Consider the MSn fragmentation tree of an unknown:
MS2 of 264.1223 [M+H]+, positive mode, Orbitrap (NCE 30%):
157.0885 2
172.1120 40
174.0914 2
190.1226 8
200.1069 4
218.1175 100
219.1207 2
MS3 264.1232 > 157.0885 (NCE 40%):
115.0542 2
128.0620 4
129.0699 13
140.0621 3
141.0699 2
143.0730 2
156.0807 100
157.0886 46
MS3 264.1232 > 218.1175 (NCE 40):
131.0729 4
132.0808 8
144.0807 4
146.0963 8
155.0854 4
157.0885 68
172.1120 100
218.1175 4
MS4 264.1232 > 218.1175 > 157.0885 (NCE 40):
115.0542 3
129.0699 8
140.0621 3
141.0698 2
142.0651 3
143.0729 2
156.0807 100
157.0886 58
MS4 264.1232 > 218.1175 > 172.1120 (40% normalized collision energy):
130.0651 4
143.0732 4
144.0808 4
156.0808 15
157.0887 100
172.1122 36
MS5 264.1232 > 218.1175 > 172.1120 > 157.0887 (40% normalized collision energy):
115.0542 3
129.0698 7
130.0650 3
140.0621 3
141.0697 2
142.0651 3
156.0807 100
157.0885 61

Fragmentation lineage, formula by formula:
C14H18NO4+ -(C3H7O4)-> C11H11N+
C14H18NO4+ -(CH2O2)-> C13H16NO2+ -(C2H5O2)-> C11H11N+
C14H18NO4+ -(CH2O2)-> C13H16NO2+ -(CH2O2)-> C12H14N+ -(CH3)-> C11H11N+
Deduce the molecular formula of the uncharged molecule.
C14H17NO4
Annotation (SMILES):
CC(O)(CN1C(=O)C(C)(C)c2ccccc21)C(=O)O
